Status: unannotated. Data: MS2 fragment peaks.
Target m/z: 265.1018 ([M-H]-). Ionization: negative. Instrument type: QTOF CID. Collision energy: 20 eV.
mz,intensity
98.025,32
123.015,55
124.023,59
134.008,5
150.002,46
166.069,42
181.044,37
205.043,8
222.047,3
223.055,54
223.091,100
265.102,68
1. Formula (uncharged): C13H18N2O2S
2. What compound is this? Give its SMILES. CC(=O)NCC(=O)Nc1ccccc1SC(C)C
